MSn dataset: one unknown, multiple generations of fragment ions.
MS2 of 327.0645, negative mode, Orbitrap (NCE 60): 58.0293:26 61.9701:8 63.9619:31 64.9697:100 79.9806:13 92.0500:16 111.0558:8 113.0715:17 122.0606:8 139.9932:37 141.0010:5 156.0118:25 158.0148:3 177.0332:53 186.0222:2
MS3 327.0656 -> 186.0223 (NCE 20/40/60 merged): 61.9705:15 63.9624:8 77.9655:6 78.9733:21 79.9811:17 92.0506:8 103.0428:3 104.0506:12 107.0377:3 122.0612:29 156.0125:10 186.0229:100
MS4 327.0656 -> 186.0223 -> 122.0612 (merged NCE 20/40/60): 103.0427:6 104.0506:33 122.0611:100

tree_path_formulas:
C13H15N2O6S- -(C6H7NO3)-> C7H8NO3S-
ADDUCT: [M-H]-
FORMULA: C13H16N2O6S
SMILES: COc1ccc(S(=O)(=O)NC2CC(=O)N(C)C2)cc1C(=O)O
